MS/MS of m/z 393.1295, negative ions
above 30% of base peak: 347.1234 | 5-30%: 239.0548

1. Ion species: [M+HCOO]-
2. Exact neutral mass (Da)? 348.1310
3. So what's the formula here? C16H15F3N6
4. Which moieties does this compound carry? pyridine; pyrazole; pyrimidine; trifluoromethyl
5. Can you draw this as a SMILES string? c1(-c2cccnc2)nc(NCc2cnn(C)c2C)cc(C(F)(F)F)n1
6. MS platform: Orbitrap ID-X
7. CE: 20% (normalized)
